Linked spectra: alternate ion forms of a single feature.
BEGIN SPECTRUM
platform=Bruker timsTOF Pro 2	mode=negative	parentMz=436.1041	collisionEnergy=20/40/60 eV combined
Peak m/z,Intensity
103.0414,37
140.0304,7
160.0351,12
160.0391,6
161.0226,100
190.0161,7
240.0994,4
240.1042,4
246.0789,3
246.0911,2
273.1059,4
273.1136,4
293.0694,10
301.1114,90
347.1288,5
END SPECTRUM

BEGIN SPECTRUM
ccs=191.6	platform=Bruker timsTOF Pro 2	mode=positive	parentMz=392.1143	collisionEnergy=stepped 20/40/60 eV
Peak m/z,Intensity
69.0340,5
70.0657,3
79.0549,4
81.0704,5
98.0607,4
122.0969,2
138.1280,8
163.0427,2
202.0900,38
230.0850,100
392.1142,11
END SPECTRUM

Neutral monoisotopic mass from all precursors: 391.1059 from 436.1041 as [M+HCOO]-, 391.1070 from 392.1143 as [M+H]+.
FORMULA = C17H20F3NO4S
FRAGMENTS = from the [M+H]+ precursor, 230.0850 C10H16NO3S+; 202.0900 C9H16NO2S+; 138.1280 C9H16N+; 81.0704 C6H9+; 69.0340 C4H5O+
SMILES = CC(C)(Oc1ccc(C(F)(F)F)cc1)C(=O)N1CC(C2CS(=O)(=O)C2)C1
